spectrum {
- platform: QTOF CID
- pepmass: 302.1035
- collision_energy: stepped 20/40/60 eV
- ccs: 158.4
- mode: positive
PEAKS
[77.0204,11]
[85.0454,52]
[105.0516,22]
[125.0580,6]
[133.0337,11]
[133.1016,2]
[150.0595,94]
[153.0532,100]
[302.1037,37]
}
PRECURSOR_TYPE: [M+H]+. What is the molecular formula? C11H18F3NO3S. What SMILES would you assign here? CC1(NC(=O)CC(C)(C)C(F)(F)F)CCS(=O)(=O)C1.
